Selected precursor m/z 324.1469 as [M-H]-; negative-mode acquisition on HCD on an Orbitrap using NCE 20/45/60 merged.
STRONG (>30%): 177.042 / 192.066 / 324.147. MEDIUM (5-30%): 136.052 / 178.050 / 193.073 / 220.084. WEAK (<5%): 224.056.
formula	C17H19N5O2
fragments	220.084 C9H10N5O2-; 193.073 C8H9N4O2-; 192.066 C8H8N4O2-; 178.050 C7H6N4O2-; 177.042 C7H5N4O2-
rdbe	11
smiles	Cn1c(=O)c2[nH]c(CN3CCc4ccccc4C3)nc2n(C)c1=O
